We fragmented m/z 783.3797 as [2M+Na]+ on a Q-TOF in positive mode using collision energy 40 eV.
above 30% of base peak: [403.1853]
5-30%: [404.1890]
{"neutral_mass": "380.1961", "formula": "C20H24N6O2"}
